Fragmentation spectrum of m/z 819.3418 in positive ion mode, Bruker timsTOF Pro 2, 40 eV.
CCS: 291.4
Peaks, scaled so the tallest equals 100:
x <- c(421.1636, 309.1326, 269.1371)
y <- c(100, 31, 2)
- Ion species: [2M+Na]+
- Monoisotopic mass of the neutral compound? 398.1754
- Molecular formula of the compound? C21H23FN4O3
- Which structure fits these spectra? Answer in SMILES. Cc1c(C)n(CC2CCCO2)c2ncnc(NC(=O)COc3ccccc3F)c12
